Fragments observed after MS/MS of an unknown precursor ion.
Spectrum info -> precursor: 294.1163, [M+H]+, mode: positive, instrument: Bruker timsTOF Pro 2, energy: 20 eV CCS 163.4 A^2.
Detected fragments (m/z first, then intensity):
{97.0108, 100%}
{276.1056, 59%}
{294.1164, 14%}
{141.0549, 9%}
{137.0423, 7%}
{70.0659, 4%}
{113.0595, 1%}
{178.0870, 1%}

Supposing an [M+H]+ ion, M works out to 294.1163 - 1.0073 = 293.1090 Da.
Elemental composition C15H19NO3S (+1.6 ppm, RDBE 7), picked from 27 formulas within 10 ppm.
Proposed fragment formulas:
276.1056 C15H18NO2S+, loss of water (H2O)
141.0549 C7H9O3+, loss of C8H11NS
137.0423 C8H9S+, loss of C7H11NO3
97.0108 C5H5S+, loss of C10H15NO3
70.0659 C4H8N+, loss of C11H12O3S
So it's C=CCN(Cc1cccs1)C(=O)C1CCC(C(=O)O)C1, which fits C15H19NO3S.
